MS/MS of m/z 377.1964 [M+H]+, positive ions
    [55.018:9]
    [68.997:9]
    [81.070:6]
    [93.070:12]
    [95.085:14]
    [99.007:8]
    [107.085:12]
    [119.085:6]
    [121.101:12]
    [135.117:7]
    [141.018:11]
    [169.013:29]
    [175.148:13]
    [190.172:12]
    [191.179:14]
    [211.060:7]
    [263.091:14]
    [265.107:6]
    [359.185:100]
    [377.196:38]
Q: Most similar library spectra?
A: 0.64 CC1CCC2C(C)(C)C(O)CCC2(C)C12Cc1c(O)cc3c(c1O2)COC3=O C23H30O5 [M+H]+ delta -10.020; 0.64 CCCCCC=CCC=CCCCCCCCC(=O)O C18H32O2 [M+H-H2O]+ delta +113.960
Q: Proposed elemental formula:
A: C21H28O6
Q: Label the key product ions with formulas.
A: 359.185 C21H27O5+; 263.091 C14H15O5+; 191.179 C14H23+; 169.013 C7H5O5+; 95.085 C7H11+
Q: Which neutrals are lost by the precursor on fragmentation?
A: H2O (water) to 359.185
Q: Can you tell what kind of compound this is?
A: Organoheterocyclic compounds / Naphthopyrans
Q: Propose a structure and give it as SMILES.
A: CC12CCC3C(C)(C)C(O)CCC3(C)C1Cc1c(oc(C(=O)O)cc1=O)O2
Q: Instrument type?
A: Orbitrap ID-X
Q: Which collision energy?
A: NCE 15/20/30/60 merged
